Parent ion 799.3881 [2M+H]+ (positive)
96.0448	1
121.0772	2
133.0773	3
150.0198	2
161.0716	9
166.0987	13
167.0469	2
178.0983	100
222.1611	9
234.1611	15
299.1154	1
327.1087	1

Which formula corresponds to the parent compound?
C20H25N5O4
Fragment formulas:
234.1611 C13H20N3O+; 222.1611 C12H20N3O+; 178.0983 C9H12N3O+; 166.0987 C8H12N3O+; 161.0716 C9H9N2O+
Assigned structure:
Cn1cc(C2C(CNC(=O)c3cncc(C(=O)O)c3)CC(=O)N2C(C)(C)C)cn1
Which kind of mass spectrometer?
Bruker timsTOF Pro 2
Collision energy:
60 eV
Collision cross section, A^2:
286.6
